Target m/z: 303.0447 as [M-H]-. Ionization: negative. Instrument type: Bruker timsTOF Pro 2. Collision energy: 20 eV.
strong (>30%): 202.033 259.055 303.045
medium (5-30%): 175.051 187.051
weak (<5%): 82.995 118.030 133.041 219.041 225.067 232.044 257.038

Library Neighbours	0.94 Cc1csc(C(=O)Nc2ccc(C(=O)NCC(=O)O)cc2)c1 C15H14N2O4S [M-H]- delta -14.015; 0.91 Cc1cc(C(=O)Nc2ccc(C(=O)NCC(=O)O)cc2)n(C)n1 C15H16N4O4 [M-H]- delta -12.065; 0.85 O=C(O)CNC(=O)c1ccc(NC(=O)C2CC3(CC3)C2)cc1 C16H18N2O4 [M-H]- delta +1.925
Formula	C14H12N2O4S
Precursor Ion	C14H11N2O4S-
Fragments	259.055 C13H11N2O2S-, 202.033 C11H8NOS-, 175.051 C9H7N2O2-
Smiles	O=C(O)CNC(=O)c1ccc(NC(=O)c2cccs2)cc1
